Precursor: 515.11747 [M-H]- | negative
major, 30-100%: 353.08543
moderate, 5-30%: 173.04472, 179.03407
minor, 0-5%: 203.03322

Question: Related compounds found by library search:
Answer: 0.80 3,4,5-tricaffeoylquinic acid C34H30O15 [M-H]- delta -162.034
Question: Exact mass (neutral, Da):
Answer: 516.1268
Question: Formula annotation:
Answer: C25H24O12
Question: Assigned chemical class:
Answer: Organic oxygen compounds > Organooxygen compounds > Alcohols and polyols
Question: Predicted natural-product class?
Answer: Shikimates and Phenylpropanoids; Phenylpropanoids (C6-C3)
Question: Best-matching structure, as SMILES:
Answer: c1cc(O)c(O)cc1C=CC(=O)OC1CC(O)(C(=O)O)CC(O)C1OC(=O)C=Cc1ccc(O)c(O)c1
Question: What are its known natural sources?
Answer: Ipomoea batatas, Cynara cardunculus, Coffea canephora and others
Question: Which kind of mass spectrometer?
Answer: Orbitrap ID-X
Question: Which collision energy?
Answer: NCE 20%
